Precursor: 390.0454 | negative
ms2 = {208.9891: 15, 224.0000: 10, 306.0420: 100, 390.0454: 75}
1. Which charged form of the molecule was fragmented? [M-H]-
2. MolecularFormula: C16H16F3NO3S2
3. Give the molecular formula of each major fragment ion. 306.0420 C12H11F3NO3S-; 224.0000 C7H5F3NO2S-; 208.9891 C7H4F3O2S-
4. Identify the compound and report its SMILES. O=S(=O)(NCC(O)(c1cccs1)C1CC1)c1cccc(C(F)(F)F)c1
5. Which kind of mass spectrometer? Orbitrap ID-X
6. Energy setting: 20% (normalized)
